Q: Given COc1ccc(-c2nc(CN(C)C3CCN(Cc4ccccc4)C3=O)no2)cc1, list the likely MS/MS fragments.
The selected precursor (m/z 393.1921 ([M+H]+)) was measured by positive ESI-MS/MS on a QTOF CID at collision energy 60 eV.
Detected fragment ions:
+, up to 5%: 70.066 [C4H8N+] / 134.061 [C8H8NO+] / 189.140 [C12H17N2+]
++, 5 to 30%: 72.081 [C4H10N+] / 135.045
+++, over 30%: 91.055 [C7H7+]
